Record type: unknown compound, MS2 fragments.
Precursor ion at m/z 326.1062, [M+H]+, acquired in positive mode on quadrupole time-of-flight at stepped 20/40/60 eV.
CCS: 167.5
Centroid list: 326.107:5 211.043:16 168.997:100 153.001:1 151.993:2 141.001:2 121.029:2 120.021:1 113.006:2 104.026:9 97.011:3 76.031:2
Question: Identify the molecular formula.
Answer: C15H19NO5S
Question: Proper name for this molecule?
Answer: 1-[2-(propane-2-sulfonyl)benzoyl]pyrrolidine-3-carboxylic acid
Question: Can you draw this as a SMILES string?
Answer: CC(C)S(=O)(=O)c1ccccc1C(=O)N1CCC(C(=O)O)C1
